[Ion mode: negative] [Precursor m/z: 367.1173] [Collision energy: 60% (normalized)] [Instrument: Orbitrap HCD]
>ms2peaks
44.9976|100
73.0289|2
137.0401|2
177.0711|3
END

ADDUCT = [M+HCOO]-
FORMULA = C15H18F4O3
SMILES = CC(C)(CC(O)(CO)C(F)(F)F)c1cc(F)cc2c1OCC2
